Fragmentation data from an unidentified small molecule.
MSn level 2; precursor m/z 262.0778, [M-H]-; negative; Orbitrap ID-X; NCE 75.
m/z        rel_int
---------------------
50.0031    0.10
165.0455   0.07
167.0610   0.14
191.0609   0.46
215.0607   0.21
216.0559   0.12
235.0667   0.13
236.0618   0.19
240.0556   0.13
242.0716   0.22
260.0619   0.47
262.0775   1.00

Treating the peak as [M-H]- leaves a neutral of 262.0778 + 1.0073 = 263.0851 Da.
The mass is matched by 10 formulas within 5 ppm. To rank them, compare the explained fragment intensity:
C16H10FN3 -3.0 ppm, 94%
C6H8F3N9 -1.5 ppm, 71%
C9H18N3O2PS -2.5 ppm, 70%
C10H18ClN3OS -3.2 ppm, 40%
C8H14FN5O2S -0.6 ppm, 31%
Fragment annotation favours C16H10FN3, with a -3.0 ppm error and RDBE of 13.
Explaining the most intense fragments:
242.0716 C16H8N3-, loss of hydrogen fluoride (FH)
167.0610 C11H7N2-, loss of C5H2FN
165.0455 C11H5N2-, loss of C5H4FN
Give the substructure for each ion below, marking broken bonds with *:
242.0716 *c1ccc(-c2ccc3c(c2)[nH]c2ccncc23)cn1
167.0610 *c1ccc2c(c1)[nH]c1ccncc12
165.0455 *c1ccc2c(c1)[nH]c1ccncc12
All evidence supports C16H10FN3 with the connectivity c1(-c2ccc(F)nc2)ccc2c(c1)[nH]c1ccncc12.
